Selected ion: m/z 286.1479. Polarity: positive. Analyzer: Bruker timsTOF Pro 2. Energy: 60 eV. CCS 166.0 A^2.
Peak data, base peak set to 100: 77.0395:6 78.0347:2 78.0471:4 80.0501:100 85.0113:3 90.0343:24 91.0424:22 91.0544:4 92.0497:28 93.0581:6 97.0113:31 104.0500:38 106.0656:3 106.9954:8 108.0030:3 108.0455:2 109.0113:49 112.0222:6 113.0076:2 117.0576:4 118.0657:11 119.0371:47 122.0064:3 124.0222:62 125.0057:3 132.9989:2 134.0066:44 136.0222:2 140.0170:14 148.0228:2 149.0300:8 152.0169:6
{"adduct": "[M+H]+", "formula": "C14H23NO3S", "smiles": "CC(C)(C)C(O)CNc1ccccc1S(=O)(=O)CC", "name": "1-{[2-(ethanesulfonyl)phenyl]amino}-3,3-dimethylbutan-2-ol"}
